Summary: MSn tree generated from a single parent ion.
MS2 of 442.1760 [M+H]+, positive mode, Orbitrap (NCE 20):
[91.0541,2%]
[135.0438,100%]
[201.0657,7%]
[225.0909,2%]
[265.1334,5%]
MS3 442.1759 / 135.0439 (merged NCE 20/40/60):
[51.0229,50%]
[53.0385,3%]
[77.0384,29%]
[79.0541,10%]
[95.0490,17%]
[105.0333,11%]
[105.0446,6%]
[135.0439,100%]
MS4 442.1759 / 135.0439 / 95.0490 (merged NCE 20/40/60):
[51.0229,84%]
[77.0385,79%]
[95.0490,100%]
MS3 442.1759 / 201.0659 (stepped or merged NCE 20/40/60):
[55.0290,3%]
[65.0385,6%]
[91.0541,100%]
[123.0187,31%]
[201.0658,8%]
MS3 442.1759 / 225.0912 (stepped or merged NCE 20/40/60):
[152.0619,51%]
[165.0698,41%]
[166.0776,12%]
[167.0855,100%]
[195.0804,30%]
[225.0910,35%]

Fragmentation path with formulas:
C26H24N3O4+, minus C18H17N3O2 gives C8H7O2+, minus C2O gives C6H7O+
C26H24N3O4+, minus C15H15NO2 gives C11H9N2O2+
formula: C26H23N3O4
smiles: c1(COc2nn(Cc3ccccc3)cc2C(=O)NCc2ccc3c(c2)OCO3)ccccc1
